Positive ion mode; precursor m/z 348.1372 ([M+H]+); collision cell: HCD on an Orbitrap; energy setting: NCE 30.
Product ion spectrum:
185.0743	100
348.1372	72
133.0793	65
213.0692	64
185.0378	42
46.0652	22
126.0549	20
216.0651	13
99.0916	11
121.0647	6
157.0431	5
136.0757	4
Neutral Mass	347.1304
Precursor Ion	C17H22N3O3S+
Fragments	216.0651 C12H10NO3+; 213.0692 C9H13N2O2S+; 185.0743 C8H13N2OS+; 185.0378 C7H9N2O2S+; 133.0793 C5H13N2S+; 126.0549 C6H8NO2+; 99.0916 C5H11N2+; 46.0652 C2H8N+
Formula	C17H21N3O3S
Rdbe	9
Groups	amide, lactam, ketone, thioether, benzene ring
Smiles	CCN=C1SC(CC(=O)Nc2ccc(C(C)=O)cc2)C(=O)N1CC
